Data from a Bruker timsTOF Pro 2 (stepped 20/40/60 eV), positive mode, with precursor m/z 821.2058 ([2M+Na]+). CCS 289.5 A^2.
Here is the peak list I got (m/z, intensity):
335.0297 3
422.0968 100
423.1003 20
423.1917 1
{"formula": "C20H21N3O2S2"}
